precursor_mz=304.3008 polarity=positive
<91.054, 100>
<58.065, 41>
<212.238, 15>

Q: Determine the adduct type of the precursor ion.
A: [M]+
Q: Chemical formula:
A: C21H38N+
Q: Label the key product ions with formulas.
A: 212.238 C14H30N+, 91.054 C7H7+, 58.065 C3H8N+
Q: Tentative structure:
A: c1ccccc1C[N+](C)(C)CCCCCCCCCCCC
Q: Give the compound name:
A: Benzododecinium
Q: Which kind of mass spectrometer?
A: Orbitrap ID-X
Q: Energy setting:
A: NCE 45
